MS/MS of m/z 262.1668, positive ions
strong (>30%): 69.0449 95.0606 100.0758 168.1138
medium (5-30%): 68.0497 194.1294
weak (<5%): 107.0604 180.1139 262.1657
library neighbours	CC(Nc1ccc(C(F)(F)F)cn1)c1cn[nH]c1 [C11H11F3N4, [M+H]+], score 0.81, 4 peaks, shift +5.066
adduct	[M+H]+
formula	C13H19N5O
smiles	COC1CC(c2ncc[nH]2)N(Cc2c[nH]nc2C)C1
name	4-{[(4R)-2-(1H-imidazol-2-yl)-4-methoxypyrrolidin-1-yl]methyl}-3-methyl-1H-pyrazole
instrument	Bruker timsTOF Pro 2
collision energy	20/40/60 eV combined
ccs	157.4
